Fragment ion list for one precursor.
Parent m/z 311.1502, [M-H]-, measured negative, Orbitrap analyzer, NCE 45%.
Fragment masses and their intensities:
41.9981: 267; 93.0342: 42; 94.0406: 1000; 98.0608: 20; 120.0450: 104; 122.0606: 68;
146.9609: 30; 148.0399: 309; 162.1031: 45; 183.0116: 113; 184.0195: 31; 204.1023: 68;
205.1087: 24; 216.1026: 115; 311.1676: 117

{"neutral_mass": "312.1586", "precursor_ion": "C17H19N4O2-", "fragments": "148.0399 C8H6NO2-; 94.0406 C4H4N3-; 41.9981 CNO-", "diagnostic_ions": "41.9981 = cyanate", "formula": "C17H20N4O2", "rdbe": "10", "groups": "amide, phenol, benzene ring, piperidine", "smiles": "O=C(NCc1cccc(O)c1)C1CCN(c2cnccn2)CC1"}
